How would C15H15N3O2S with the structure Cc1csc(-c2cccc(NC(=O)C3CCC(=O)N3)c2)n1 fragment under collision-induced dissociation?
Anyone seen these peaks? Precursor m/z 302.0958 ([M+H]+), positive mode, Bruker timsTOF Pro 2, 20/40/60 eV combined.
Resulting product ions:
m/z 302.0960 ... 1.00; 191.0643 ... 0.80; 84.0449 ... 0.19; 119.0606 ... 0.06; 174.0378 ... 0.03; 257.0748 ... 0.02; 201.0488 ... 0.02
CCS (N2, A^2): 162.9
